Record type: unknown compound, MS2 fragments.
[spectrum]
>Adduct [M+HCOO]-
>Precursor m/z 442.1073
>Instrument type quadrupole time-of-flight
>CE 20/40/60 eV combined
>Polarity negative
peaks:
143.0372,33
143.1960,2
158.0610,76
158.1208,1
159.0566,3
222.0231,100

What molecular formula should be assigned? C20H19N3O4S. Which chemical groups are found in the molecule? lactam; methoxy; sulfonamide; benzene ring; pyridine; piperazine. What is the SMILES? C1(c2ccccc2)C(=O)NCCN1S(=O)(=O)c1ccc(OC)c2ncccc12.
